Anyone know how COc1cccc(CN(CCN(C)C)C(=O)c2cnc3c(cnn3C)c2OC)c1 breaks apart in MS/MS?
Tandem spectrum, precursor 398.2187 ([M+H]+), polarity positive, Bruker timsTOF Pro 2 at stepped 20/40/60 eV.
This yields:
• 339.1471 → 100 "C18H19N4O3+"
• 121.0654 → 58 "C8H9O+"
• 91.0546 → 10 "C7H7+"
• 398.2201 → 4 "C21H28N5O3+"
• 77.0389 → 2 "C6H5+"
CCS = 197.5
